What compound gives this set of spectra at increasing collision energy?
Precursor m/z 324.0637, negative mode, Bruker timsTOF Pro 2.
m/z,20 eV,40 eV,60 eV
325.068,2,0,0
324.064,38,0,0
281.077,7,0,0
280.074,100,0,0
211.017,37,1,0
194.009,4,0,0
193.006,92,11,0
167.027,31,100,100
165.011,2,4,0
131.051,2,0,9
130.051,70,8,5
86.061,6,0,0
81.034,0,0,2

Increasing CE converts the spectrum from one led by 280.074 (C14H15ClNO3-) to one led by 167.027 (C9H8ClO-).
- Anyone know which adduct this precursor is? [M-H]-
- Fragment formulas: 280.074 C14H15ClNO3-, 193.006 C10H6ClO2-, 167.027 C9H8ClO-, 130.051 C5H8NO3-
- Deduce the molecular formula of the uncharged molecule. C15H16ClNO5
- Which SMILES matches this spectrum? O=C(O)C1COCCN1C(=O)C1COc2ccc(Cl)cc2C1
